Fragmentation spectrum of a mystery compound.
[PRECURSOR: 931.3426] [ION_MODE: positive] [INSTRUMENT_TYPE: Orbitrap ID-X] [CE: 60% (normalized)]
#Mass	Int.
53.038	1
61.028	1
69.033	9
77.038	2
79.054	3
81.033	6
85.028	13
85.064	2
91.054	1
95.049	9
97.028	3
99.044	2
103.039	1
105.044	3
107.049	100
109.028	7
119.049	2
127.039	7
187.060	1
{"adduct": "[M+H]+", "formula": "C42H58O23", "class": "Organic oxygen compounds / Organooxygen compounds", "smiles": "CC(=O)OCC1OC(OC(CC(=O)OCc2ccc(OC3OC(CO)C(O)C(O)C3O)cc2)(CC(C)C)C(=O)OCc2ccc(OC3OC(CO)C(O)C(O)C3O)cc2)C(O)C(O)C1O", "name": "Gymnoside III", "main_genus": "Gymnadenia"}
